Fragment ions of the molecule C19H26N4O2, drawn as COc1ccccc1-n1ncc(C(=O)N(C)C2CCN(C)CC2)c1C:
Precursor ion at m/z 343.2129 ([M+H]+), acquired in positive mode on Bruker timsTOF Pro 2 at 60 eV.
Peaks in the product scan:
high (over 30%):
172.064 [C10H8N2O+],183.056 [C11H7N2O+],200.059 [C11H8N2O2+],215.083 [C12H11N2O2+]
mid (5 to 30%):
117.058,134.059,143.061 [C9H7N2+],144.068 [C9H8N2+],145.053,146.060,171.056 [C10H7N2O+],199.051 [C11H7N2O2+]
